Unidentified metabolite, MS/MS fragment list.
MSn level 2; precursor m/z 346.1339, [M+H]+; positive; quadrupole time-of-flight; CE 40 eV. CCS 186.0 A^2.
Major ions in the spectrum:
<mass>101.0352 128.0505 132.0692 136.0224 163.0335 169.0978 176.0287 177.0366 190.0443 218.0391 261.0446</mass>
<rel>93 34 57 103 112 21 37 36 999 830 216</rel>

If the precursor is [M+H]+, then M = 346.1339 - 1.0073 = 345.1266 Da.
formula_candidates=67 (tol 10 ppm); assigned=C16H19N5O2S; error=+2.0 ppm; rdbe=10
Subformula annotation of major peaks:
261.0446 C11H9N4O2S+, loss of C5H11N
218.0391 C10H8N3OS+, loss of C6H12N2O
190.0443 C9H8N3S+, loss of C7H12N2O2
176.0287 C8H6N3S+, loss of C8H14N2O2
101.0352 C3H5N2O2+, loss of C13H15N3S
Fragment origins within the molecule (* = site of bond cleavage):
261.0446 *C(=O)NC(=O)CSc1nncn1-c1ccccc1
218.0391 *C(=O)CSc1nncn1-c1ccccc1
190.0443 *CSc1nncn1-c1ccccc1
176.0287 *Sc1nncn1-c1ccccc1
Compound: C1CCC(NC(=O)NC(=O)CSc2nncn2-c2ccccc2)C1; Formula: C16H19N5O2S
